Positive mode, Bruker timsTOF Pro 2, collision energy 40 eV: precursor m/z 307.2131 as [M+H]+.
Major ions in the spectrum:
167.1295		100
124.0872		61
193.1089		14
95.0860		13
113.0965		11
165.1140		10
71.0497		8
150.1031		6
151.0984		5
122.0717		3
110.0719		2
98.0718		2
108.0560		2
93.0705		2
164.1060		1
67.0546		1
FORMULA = C16H26N4O2
SMILES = CCC1OCCCC1C(=O)N1CCN(c2cc(C)[nH]n2)CC1
NAME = 1-(2-ethyloxane-3-carbonyl)-4-(5-methyl-1H-pyrazol-3-yl)piperazine
